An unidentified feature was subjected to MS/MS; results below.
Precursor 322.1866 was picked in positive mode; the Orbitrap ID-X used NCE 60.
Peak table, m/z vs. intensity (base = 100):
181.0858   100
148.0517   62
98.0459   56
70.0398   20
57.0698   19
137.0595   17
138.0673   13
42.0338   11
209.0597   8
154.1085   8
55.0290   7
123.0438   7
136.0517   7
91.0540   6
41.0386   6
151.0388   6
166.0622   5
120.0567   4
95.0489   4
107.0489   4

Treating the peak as [M+H]+ leaves a neutral of 322.1866 - 1.0073 = 321.1793 Da.
How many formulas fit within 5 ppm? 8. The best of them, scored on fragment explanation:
C9H24N9O2P +0.8 ppm, 68%
C13H25F2N5S -1.7 ppm, 66%
C15H23N5O3 -2.4 ppm, 98%
With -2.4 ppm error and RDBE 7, C15H23N5O3 fits the fragments better than the alternatives.
Explaining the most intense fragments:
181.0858 C10H13O3+, loss of C5H11N5
154.1085 C6H12N5+, loss of C9H12O3
137.0595 C8H9O2+, loss of C7H15N5O
136.0517 C8H8O2+, loss of C7H16N5O
123.0438 C7H7O2+, loss of C8H17N5O
98.0459 C2H4N5+, loss of C13H20O3
57.0698 C4H9+, loss of C11H15N5O3; butyl cation
Explained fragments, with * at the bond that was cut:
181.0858 *Cc1cc(OC)c(OC)c(OC)c1
154.1085 *CNc1nnn(CCCC)n1
57.0698 *CCCC
Answer: C15H23N5O3, C(CCC)n1nnc(NCc2cc(OC)c(OC)c(OC)c2)n1
Isomers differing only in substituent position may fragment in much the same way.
